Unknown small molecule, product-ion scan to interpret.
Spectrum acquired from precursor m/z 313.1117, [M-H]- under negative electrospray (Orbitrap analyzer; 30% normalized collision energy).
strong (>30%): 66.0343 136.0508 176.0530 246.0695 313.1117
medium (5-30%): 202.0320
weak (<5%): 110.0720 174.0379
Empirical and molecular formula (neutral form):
C16H18N4OS
Functional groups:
amide, thiophene, pyrazole
Structural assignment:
Cc1n[nH]c(C)c1NC(=O)CC(c1ccsc1)n1cccc1
Which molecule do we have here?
EiM08-39301
